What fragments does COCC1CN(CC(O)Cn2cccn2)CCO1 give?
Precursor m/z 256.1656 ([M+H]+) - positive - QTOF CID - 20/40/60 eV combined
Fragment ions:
strong (>30%): 256.1663 [C12H22N3O3+] 125.0715 [C6H9N2O+]
medium (5-30%): 238.1558 [C12H20N3O2+] 188.1288 [C9H18NO3+] 144.1026 [C7H14NO2+] 112.0763 [C6H10NO+] 81.0457 [C4H5N2+]
weak (<5%): 107.0609 [C6H7N2+] 99.0684 [C5H9NO+] 69.0457 [C3H5N2+]
